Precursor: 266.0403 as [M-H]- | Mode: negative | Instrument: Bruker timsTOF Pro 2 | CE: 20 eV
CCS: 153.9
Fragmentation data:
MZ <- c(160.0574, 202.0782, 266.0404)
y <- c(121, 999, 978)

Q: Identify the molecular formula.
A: C11H10FN3O2S
Q: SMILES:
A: Cc1ccnc(NS(=O)(=O)c2cccc(F)c2)n1
